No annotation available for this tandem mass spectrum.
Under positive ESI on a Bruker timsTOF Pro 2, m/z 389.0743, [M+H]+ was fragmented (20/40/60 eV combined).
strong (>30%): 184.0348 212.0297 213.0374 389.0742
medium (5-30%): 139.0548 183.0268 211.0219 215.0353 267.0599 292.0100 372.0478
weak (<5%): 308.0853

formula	C17H16N4O3S2
smiles	Cn1ccc(NC(=O)c2ccccc2Sc2ccc(S(N)(=O)=O)cc2)n1
name	N-(1-methyl-1H-pyrazol-3-yl)-2-[(4-sulfamoylphenyl)sulfanyl]benzamide
